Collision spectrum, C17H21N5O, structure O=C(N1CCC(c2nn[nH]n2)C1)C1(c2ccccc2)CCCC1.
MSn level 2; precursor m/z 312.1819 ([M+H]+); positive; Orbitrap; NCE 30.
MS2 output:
67.0539 5 C5H7+
91.0539 12 C7H7+
140.0927 7 C5H10N5+
145.1008 100 C11H13+
